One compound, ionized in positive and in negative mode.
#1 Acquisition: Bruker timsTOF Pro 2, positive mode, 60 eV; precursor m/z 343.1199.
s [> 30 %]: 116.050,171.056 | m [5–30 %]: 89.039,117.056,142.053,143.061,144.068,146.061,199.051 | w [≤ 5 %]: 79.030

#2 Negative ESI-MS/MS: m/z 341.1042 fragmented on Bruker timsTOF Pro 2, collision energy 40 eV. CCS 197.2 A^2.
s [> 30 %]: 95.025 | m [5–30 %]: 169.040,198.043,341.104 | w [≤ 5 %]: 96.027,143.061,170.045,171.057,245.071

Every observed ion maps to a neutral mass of 342.1126 from 343.1199 as [M+H]+, 342.1115 from 341.1042 as [M-H]-.
Q: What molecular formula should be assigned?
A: C20H14N4O2
Q: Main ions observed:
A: from the [M+H]+ precursor, 171.056 C10H7N2O+, 144.068 C9H8N2+, 143.061 C9H7N2+, 142.053 C9H6N2+, 89.039 C7H5+
Q: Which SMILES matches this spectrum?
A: O=C(Nc1cccc2ncccc12)c1cccc(Oc2cnccn2)c1
